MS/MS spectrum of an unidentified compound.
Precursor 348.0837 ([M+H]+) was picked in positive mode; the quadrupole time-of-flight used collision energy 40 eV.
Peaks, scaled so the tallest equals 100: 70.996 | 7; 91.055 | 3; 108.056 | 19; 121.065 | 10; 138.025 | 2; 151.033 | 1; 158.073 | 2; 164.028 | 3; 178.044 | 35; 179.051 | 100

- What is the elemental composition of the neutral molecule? C16H17N3O2S2
- Anyone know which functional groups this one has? methoxy; benzene ring; pyrazole; thiazole
- Structure, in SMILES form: COc1cccc(CS(=O)Cc2csc(-c3cnn(C)c3)n2)c1
